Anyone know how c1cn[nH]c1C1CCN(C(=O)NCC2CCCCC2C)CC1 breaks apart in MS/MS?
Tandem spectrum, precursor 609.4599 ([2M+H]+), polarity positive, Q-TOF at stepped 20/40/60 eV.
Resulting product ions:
{"128.143","2" "135.093","6" "152.121","11" "178.098","32" "305.234","100"}
Collision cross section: 246.5
